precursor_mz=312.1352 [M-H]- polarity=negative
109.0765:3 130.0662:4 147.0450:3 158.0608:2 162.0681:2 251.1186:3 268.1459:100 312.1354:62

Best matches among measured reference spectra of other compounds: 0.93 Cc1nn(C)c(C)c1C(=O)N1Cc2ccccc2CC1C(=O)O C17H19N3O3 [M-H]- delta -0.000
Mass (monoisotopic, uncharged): 313.1426
Formula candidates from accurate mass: C17H19N3O3 (-0.5 ppm), C9H23N5O5S (+1.6 ppm), C15H18F3N3O (+7.3 ppm); 35 CHNOPSFCl formulas within 10 ppm
Give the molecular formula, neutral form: C17H19N3O3
Structural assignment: Cc1nn(C)c(C)c1C(=O)N1CCc2cccc(C(=O)O)c2C1
Instrument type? Bruker timsTOF Pro 2
Which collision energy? 20 eV
CCS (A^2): 194.9
